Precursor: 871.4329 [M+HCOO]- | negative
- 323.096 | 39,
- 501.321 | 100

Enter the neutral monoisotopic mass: 826.4351. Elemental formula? C42H66O16. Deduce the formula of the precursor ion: C43H67O18-. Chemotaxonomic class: Terpene glycosides. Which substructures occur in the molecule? carboxylic acid, ester, alcohol, glycoside. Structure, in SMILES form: CC12CCC3(C(=O)OC4OC(COC5OC(CO)C(O)C(O)C5O)C(O)C(O)C4O)CCC(C)C(C)(O)C3C1=CCC1C3(C)CCC(O)C(C)(C(=O)O)C3CCC12C. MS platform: Orbitrap ID-X. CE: 20% (normalized).
